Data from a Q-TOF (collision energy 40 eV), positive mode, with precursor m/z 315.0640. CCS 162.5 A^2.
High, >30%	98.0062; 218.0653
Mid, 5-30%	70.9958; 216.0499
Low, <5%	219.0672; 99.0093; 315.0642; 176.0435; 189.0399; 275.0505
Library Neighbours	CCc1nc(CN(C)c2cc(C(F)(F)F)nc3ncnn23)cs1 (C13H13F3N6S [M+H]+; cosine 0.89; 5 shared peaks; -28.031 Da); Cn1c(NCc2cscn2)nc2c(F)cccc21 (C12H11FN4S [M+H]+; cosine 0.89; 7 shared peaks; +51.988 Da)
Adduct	[M+H]+
Formula	C11H9F3N6S
Fragments	218.0653 C7H7F3N5+; 216.0499 C7H5F3N5+; 98.0062 C4H4NS+
Rdbe	9
Groups	thiazole, pyrimidine, trifluoromethyl
Smiles	CN(Cc1cscn1)c1cc(C(F)(F)F)nc2ncnn12
